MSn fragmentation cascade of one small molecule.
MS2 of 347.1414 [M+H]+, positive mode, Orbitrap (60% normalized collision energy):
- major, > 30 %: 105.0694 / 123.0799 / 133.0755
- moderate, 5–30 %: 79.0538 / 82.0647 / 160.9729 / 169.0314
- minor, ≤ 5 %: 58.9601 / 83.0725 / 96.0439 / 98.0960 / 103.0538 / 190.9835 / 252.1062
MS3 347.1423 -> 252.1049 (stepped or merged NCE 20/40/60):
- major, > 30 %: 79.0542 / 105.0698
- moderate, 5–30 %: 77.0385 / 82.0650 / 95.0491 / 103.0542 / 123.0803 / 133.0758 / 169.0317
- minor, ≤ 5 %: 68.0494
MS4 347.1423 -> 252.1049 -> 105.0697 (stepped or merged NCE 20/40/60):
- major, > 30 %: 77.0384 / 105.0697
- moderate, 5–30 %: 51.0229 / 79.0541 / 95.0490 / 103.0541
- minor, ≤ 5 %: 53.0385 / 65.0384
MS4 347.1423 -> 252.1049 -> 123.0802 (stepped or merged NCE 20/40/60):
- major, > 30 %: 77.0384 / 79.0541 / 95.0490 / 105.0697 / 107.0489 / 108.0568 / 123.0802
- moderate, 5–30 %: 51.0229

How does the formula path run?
C18H23N2O3S+ -(C5H5NO)-> C13H18NO2S+ -(C5H9NO2S)-> C8H9+
{"formula": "C18H22N2O3S", "smiles": "Cc1ccc(S(=O)(=O)N2CCCC(Oc3ccncc3)C2)c(C)c1"}
